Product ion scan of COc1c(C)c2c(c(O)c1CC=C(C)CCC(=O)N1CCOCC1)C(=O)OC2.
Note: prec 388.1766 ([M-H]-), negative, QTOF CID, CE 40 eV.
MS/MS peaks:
- SHORT [below 5%]: 227.0706 [C14H11O3-], 231.0666 [C13H11O4-], 269.0825 [C16H13O4-], 301.1082 [C17H17O5-]
- MEDIUM [5-30%]: 187.0767 [C12H11O2-], 201.0912 [C13H13O2-], 203.0349, 231.1390 [C15H19O2-], 259.0976 [C15H15O4-], 388.1772 [C21H26NO6-]
- TALL [above 30% of base peak]: 191.0347 [C10H7O4-], 245.0820 [C14H13O4-]
Collision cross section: 191.9
